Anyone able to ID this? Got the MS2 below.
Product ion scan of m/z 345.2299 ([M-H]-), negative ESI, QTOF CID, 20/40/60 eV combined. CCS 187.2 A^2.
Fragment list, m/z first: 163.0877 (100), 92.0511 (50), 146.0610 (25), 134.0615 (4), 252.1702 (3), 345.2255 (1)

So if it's [M-H]-, the molecule itself is 345.2299 + 1.0073 = 346.2372 Da.
Got 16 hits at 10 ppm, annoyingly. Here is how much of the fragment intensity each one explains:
C19H30N4O2 +0.9 ppm, 100%
C12H30N10S -1.1 ppm, 86%
C14H31ClN8 +3.3 ppm, 100%
C15H26N10 +8.6 ppm, 100%
C14H28F2N8 -9.6 ppm, 98%
Both C19H30N4O2 and C15H26N10 annotate the same product ions, yet the formula is C19H30N4O2 (+0.9 ppm, RDBE 7).
Top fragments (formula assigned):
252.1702 C13H22N3O2-, loss of C6H7N
163.0877 C9H11N2O-, loss of C10H18N2O
146.0610 C9H8NO-, loss of C10H21N3O
134.0615 C8H8NO-, loss of C11H21N3O
92.0511 C6H6N-, loss of C13H23N3O2
Suggested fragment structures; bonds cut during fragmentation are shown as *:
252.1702 *C(=O)CCNC(=O)NCC1CCN(CC(C)C)C1
163.0877 *NCCC(=O)Nc1ccccc1
146.0610 *CCC(=O)Nc1ccccc1
134.0615 *CC(=O)Nc1ccccc1
Name: 3-[({[1-(2-methylpropyl)pyrrolidin-3-yl]methyl}carbamoyl)amino]-N-phenylpropanamide; Formula: C19H30N4O2; SMILES: c1cccc(NC(=O)CCNC(=O)NCC2CCN(CC(C)C)C2)c1
